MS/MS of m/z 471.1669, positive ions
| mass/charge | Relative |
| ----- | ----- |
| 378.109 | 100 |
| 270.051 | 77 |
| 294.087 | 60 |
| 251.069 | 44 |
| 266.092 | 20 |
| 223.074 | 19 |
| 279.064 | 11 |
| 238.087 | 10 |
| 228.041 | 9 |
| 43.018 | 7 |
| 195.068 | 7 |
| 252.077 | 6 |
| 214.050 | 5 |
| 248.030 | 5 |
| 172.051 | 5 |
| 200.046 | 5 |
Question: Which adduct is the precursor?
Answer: [M+H]+
Question: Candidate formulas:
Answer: C26H22N4O5 (+1.3 ppm), C22H31Cl2F3O3 (-1.3 ppm), C16H28F6N4OS2 (-2.7 ppm), C13H32FN4O9PS (-3.3 ppm); 159 CHNOPSFCl formulas within 5 ppm
Question: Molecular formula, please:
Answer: C26H22N4O5
Question: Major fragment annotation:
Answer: 378.109 C20H16N3O5+; 270.051 C13H8N3O4+; 252.077 C14H10N3O2+; 238.087 C15H12NO2+; 228.041 C11H6N3O3+
Question: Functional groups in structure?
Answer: amide, methoxy, benzene ring, pyrazole
Question: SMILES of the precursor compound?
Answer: COc1ccc(C2CC(c3c(O)cc(C)oc3=O)=Nc3c(C(=O)Nc4ccccc4)cnn32)cc1
Question: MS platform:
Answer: Orbitrap ID-X, MSn scans merged into one pseudo-MS2
Question: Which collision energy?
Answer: stepped or merged NCE 15/20/40/60
